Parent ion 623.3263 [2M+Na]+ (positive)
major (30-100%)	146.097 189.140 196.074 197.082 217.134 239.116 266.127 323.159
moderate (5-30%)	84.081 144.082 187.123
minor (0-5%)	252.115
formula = C15H20N6O
fragments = 323.159 C15H20N6NaO+, 239.116 C13H16N2NaO+, 217.134 C13H17N2O+, 196.074 C11H11NNaO+, 146.097 C10H12N+
diagnostic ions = 84.081 = tetrahydropyridinium (piperidine type)
smiles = CN(Cc1nnnn1C)C1CCCN(c2ccccc2)C1=O
instrument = Bruker timsTOF Pro 2
collision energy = 60 eV
ccs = 239.6
